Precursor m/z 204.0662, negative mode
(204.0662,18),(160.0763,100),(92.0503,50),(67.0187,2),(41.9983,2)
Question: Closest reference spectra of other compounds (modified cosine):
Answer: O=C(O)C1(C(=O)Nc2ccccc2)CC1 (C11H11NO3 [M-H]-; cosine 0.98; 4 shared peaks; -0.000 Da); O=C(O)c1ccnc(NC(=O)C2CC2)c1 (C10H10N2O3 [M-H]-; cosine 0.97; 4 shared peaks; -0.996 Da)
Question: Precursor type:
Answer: [M-H]-
Question: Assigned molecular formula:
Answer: C11H11NO3
Question: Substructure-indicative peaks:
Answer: 41.9983 = cyanate
Question: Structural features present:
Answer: carboxylic acid, amide, benzene ring
Question: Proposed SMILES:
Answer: O=C(O)c1ccc(NC(=O)C2CC2)cc1
Question: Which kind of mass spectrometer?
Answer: Orbitrap ID-X, MSn scans merged into one pseudo-MS2
Question: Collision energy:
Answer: NCE 20/30/40/60 merged
